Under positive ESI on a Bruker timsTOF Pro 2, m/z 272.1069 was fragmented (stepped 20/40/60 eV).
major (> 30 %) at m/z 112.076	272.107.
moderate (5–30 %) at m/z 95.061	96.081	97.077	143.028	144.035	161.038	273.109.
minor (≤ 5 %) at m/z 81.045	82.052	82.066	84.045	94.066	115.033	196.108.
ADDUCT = [M+H]+
FORMULA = C11H17N3O3S
GROUPS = sulfonamide; morpholine; pyrazole
SMILES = Cc1cnn(C)c1S(=O)(=O)N1CCOCC12CC2
NAME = 4-[(1,4-dimethyl-1H-pyrazol-5-yl)sulfonyl]-7-oxa-4-azaspiro[2.5]octane
